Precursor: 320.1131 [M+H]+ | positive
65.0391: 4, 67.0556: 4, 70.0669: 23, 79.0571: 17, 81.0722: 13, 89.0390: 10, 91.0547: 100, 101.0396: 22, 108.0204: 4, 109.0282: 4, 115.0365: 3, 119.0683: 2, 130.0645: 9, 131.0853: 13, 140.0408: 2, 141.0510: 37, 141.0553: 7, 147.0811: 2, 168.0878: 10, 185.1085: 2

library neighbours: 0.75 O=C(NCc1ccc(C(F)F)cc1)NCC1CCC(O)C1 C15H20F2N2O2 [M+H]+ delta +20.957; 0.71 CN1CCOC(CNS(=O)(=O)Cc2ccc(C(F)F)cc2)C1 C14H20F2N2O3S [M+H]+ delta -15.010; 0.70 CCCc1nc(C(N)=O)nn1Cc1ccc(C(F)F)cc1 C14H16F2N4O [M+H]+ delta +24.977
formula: C14H19F2NO3S
fragments: 141.0510 C8H7F2+, 91.0547 C7H7+, 89.0390 C7H5+, 70.0669 C4H8N+, 65.0391 C5H5+
diagnostic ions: 91.0547 = benzyl/tropylium
groups: alcohol; sulfonamide; benzene ring
smiles: C1(NS(=O)(=O)Cc2ccc(C(F)F)cc2)CCCCC1O
instrument: Bruker timsTOF Pro 2
collision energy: 60 eV
ccs: 179.0
